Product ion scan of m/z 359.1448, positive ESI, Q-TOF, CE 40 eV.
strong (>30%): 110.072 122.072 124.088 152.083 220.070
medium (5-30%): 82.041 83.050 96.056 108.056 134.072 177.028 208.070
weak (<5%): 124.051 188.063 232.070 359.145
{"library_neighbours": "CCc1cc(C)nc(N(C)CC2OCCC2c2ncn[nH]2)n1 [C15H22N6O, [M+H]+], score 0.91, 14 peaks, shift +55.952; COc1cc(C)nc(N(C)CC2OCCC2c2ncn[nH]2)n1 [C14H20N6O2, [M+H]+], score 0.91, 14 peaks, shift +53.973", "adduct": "[M+H]+", "candidate_formulas": "C14H17F3N6O2 (+2.8 ppm), C16H18N6O4 (-4.0 ppm), C15H26Cl2F2N2O (-4.2 ppm), C14H29Cl2N2O2P (+8.8 ppm); 89 CHNOPSFCl formulas within 10 ppm", "formula": "C14H17F3N6O2", "groups": "methoxy; pyrimidine; trifluoromethyl", "smiles": "COc1cc(C(F)(F)F)nc(N(C)CC2OCCC2c2ncn[nH]2)n1"}
